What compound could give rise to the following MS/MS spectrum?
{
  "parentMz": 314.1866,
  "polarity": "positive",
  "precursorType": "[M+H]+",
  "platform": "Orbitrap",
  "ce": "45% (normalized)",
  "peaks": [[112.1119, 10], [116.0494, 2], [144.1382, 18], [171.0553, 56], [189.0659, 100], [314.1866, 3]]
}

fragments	189.0659 C10H9N2O2+, 171.0553 C10H7N2O+, 144.1382 C8H18NO+
formula	C18H23N3O2
rdbe	9
groups	amide; methoxy; benzene ring; piperidine; pyrazole
name	4-(2-METHOXYETHYL)-1-(3-PHENYL-1H-PYRAZOLE-5-CARBONYL)PIPERIDINE
smiles	COCCC1CCN(C(=O)c2cc(-c3ccccc3)n[nH]2)CC1
